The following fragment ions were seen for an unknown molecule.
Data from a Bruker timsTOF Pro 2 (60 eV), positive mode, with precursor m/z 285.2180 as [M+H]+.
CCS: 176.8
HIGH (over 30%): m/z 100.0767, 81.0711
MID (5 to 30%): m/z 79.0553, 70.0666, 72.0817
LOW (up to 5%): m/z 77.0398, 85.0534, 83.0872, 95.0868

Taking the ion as [M+H]+, the neutral mass is 285.2180 - 1.0073 = 284.2107 Da.
For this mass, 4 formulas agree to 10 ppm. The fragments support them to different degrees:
C15H28N2O3 +2.6 ppm, 98%
C13H25FN6 -6.2 ppm, 51%
C15H28F4 -7.0 ppm, 0%
C8H25FN8O2 +8.0 ppm, 18%
Peak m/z 100.0767 is consistent with C5H10NO+, a subformula of C15H28N2O3 but not of C13H25FN6.
Fragment-based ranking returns C15H28N2O3; error = +2.6 ppm, RDBE = 3.
Interpretation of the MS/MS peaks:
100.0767 C5H10NO+, loss of C10H19NO2; methylene-morpholinium
81.0711 C6H9+, loss of C9H20N2O3
79.0553 C6H7+, loss of C9H22N2O3
72.0817 C4H10N+, loss of C11H19NO3
70.0666 C4H8N+, loss of C11H21NO3
Give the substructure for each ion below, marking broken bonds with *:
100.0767 *C1CN(C)CCO1
81.0711 *C1CCCCC1
72.0817 *CCN(C)C*
70.0666 *CCN(C)C*
Everything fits CN1CCOC(C(=O)NC(C)(CO)C2CCCCC2)C1, a C15H28N2O3 molecule.
